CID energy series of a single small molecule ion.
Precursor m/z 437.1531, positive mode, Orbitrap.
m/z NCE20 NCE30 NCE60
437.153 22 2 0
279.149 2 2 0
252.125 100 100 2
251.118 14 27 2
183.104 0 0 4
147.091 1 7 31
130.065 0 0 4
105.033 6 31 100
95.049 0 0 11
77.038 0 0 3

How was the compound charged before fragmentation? [M+H]+
Note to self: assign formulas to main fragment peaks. 251.118 C16H15N2O+, 147.091 C9H11N2+, 105.033 C7H5O+, 95.049 C6H7O+
Formula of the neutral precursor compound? C24H24N2O4S
Elucidated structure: O=C(c1ccccc1)N1CCCc2cc(NS(=O)(=O)CCOc3ccccc3)ccc21
